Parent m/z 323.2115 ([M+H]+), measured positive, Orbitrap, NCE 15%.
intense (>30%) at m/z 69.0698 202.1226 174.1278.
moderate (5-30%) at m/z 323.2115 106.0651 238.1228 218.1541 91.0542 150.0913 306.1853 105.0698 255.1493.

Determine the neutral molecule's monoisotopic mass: 322.2045. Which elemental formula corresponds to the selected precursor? C21H27N2O+. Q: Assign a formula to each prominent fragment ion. 238.1228 C16H16NO+, 218.1541 C14H20NO+, 202.1226 C13H16NO+, 174.1278 C12H16N+, 150.0913 C9H12NO+, 106.0651 C7H8N+, 91.0542 C7H7+, 69.0698 C5H9+. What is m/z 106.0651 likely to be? C7H8N+. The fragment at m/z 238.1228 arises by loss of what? C5H11N. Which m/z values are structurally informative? 91.0542 = benzyl/tropylium. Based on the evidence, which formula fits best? C21H26N2O. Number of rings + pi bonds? 10. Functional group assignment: amide; primary amine; benzene ring. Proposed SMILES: CC(C1CC1)N(Cc1ccccc1)C(=O)CC(N)c1ccccc1.
